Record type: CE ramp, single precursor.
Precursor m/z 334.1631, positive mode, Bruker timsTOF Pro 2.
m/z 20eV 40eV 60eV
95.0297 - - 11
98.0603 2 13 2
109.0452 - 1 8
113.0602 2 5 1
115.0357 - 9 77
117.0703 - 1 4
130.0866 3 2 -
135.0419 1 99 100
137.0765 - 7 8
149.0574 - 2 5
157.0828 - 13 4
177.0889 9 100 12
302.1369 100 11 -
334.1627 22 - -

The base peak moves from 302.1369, C15H19F3NO2+, at the lowest energy to 135.0419, C6H6F3+, at the highest.
The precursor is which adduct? [M+H]+. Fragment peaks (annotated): 302.1369 C15H19F3NO2+, 177.0889 C9H12F3+, 157.0828 C9H11F2+, 135.0419 C6H6F3+, 115.0357 C6H5F2+, 98.0603 C5H8NO+. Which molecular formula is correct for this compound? C16H22F3NO3. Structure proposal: COC(=O)C1(CNC(=O)C2C3CCC(CC3)C2C(F)(F)F)CC1.
